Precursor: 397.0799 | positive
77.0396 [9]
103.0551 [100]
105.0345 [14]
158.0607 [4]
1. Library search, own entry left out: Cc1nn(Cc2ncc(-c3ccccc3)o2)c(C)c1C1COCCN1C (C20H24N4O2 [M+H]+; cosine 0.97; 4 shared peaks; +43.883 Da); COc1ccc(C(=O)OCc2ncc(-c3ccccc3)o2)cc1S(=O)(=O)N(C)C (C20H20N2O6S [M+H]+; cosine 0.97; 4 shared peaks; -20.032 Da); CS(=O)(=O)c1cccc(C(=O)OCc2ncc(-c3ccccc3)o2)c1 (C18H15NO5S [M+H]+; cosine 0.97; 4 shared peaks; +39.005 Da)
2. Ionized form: [M+H]+
3. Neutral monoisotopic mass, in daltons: 396.0715
4. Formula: C19H16N4O2S2
5. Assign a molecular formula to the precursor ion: C19H17N4O2S2+
6. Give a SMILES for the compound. COc1cccc(Nc2nnc(SCc3ncc(-c4ccccc4)o3)s2)c1
7. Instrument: Bruker timsTOF Pro 2
8. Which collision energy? 60 eV
9. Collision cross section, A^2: 201.0
